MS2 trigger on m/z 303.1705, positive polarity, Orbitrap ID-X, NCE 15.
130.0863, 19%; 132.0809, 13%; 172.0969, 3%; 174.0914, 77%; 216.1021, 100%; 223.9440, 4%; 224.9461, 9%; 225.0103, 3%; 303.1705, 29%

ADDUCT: [M+H]+
FORMULA: C17H22N2O3
FRAGMENTS: 216.1021 C13H14NO2+; 174.0914 C11H12NO+; 130.0863 C6H12NO2+
SMILES: c1ccc2c(c1)C(CC(=O)N1CC(C)(O)C1)N(C(C)=O)CC2
